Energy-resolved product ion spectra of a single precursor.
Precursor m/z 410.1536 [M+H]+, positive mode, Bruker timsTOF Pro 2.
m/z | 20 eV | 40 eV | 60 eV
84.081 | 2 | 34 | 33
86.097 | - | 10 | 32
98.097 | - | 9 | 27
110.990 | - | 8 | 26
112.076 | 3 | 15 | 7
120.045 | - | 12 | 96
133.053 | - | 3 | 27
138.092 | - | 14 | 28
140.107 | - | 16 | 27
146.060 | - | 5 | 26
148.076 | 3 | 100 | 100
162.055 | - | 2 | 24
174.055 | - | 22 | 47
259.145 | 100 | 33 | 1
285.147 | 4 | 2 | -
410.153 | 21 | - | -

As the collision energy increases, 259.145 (C15H19N2O2+) gives way to 148.076 (C9H10NO+) as the dominant ion.
FRAGMENTS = 259.145 C15H19N2O2+; 174.055 C10H8NO2+; 162.055 C9H8NO2+; 148.076 C9H10NO+; 146.060 C9H8NO+; 140.107 C8H14NO+; 138.092 C8H12NO+; 133.053 C8H7NO+
FORMULA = C22H23N3O3S
SMILES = O=C(C1CN(Cc2cc(-c3cccs3)on2)c2ccccc2O1)N1CCCCC1
